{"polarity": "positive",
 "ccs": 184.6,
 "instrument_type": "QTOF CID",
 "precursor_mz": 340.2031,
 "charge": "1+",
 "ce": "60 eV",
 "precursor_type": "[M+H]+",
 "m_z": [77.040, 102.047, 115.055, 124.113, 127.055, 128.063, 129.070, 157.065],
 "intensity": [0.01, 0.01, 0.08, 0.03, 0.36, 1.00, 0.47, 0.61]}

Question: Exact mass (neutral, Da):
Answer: 339.1947
Question: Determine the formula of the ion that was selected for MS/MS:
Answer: C20H26N3O2+
Question: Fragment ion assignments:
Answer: 157.065 C11H9O+; 129.070 C10H9+; 128.063 C10H8+
Question: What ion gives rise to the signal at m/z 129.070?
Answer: C10H9+
Question: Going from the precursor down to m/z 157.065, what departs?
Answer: C9H17N3O
Question: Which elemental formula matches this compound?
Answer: C20H25N3O2
Question: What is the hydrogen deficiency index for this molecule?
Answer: 10
Question: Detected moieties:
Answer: tertiary amine; urea; benzene ring; piperidine; furan
Question: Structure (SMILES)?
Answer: O=C(NC1CCN(C2CC2)CC1)NC(c1ccccc1)c1ccco1
